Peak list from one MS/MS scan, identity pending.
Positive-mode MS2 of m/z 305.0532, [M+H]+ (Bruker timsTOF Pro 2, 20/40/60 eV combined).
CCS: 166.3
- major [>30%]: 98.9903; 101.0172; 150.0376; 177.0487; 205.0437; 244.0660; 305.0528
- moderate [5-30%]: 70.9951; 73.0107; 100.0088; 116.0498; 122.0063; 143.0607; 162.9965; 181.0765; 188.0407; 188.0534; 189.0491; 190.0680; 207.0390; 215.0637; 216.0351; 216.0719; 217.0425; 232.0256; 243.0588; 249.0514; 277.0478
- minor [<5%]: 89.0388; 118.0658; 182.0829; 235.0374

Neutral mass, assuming [M+H]+: 305.0532 - 1.0073 = 304.0459 Da.
78 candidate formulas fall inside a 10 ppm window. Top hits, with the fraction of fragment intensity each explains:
C10H13FN4O2S2 -1.6 ppm, 100%
C13H12N4OS2 +2.2 ppm, 100%
C11H17N2O2PS2 -3.2 ppm, 97%
C11H14FN2O3PS +4.1 ppm, 99%
Rather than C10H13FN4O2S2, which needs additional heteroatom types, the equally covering C13H12N4OS2 is selected (+2.2 ppm, RDBE 10).
Here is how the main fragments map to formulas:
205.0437 C10H9N2OS+, loss of C3H4N2S
177.0487 C9H9N2S+, loss of C4H4N2OS
162.9965 C7H3N2OS+, loss of C6H10N2S
150.0376 C8H8NS+, loss of C5H5N3OS
122.0063 C6H4NS+, loss of C7H9N3OS
101.0172 C3H5N2S+, loss of C10H8N2OS
100.0088 C3H4N2S+, loss of C10H9N2OS
Candidate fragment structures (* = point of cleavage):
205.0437 *C(=O)Nc1sc2c(c1C#N)CCCC2
177.0487 *Nc1sc2c(c1C#N)CCCC2
150.0376 *Nc1sc2c(c1*)CCCC2
101.0172 *c1snnc1C
ID: Cc1nnsc1C(=O)Nc1sc2c(c1C#N)CCCC2  FORMULA: C13H12N4OS2
